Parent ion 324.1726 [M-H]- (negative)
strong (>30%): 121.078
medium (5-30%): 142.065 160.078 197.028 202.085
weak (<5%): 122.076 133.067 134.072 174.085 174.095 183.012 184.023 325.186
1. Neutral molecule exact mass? 325.1790
2. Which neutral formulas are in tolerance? C19H23N3O2 (+2.6 ppm), C9H21F2N9O2 (+3.8 ppm), C15H29ClFNO3 (-6.5 ppm); 28 CHNOPSFCl formulas within 10 ppm
3. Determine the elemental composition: C19H23N3O2
4. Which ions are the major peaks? 160.078 C10H10NO-; 121.078 C7H9N2-
5. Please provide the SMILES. Cc1ccc(NC(=O)NCC2(c3ccccc3)CC(O)C2)c(C)n1
6. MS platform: Bruker timsTOF Pro 2
7. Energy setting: 20/40/60 eV combined
8. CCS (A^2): 195.8
